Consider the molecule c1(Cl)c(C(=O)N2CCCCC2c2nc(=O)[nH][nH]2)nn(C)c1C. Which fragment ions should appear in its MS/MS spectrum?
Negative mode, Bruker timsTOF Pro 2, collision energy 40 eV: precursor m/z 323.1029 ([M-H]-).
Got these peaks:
94.065:11[C6H8N-] 115.008:7[C4H4ClN2-] 122.059:5 123.044:4 129.023:29[C5H6ClN2-] 150.068:100[C7H8N3O-] 193.072:60[C8H9N4O2-] 323.103:28[C13H16ClN6O2-]
Collision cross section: 173.4
